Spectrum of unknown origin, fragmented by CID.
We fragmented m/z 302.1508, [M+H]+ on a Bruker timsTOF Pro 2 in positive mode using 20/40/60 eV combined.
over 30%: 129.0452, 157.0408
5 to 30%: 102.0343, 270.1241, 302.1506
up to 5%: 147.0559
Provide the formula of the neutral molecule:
C16H19N3O3
Compound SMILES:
COCC1CC(OC)CN1C(=O)c1cccc2nccnc12
